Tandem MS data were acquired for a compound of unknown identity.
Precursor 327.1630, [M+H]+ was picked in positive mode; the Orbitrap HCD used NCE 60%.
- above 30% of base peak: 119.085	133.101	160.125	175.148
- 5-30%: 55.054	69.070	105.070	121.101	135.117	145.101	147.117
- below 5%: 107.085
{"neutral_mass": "326.1565", "formula": "C18H22N4S", "smiles": "Cc1cc(C(C)(C)C)cc(C)c1CSc1ncnc2nc[nH]c12"}
